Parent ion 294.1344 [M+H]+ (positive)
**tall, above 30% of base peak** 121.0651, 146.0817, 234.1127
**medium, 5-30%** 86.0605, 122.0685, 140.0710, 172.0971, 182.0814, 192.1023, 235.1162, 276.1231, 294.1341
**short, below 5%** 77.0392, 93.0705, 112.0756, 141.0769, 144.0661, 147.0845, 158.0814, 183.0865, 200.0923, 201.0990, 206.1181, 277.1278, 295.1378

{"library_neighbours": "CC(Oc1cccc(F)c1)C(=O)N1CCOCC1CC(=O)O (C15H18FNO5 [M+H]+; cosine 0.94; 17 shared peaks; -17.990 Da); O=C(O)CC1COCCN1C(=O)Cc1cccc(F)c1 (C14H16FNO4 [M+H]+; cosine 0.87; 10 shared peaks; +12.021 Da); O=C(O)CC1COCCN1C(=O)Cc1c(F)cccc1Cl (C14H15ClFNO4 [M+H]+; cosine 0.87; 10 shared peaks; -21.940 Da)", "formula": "C15H19NO5", "fragments": "276.1231 C15H18NO4+; 234.1127 C13H16NO3+; 182.0814 C9H12NO3+; 172.0971 C8H14NO3+; 146.0817 C6H12NO3+; 140.0710 C7H10NO2+; 121.0651 C8H9O+; 86.0605 C4H8NO+", "smiles": "CC(Oc1ccccc1)C(=O)N1CCOCC1CC(=O)O", "instrument": "Bruker timsTOF Pro 2", "collision_energy": "20 eV", "ccs": "164.8"}
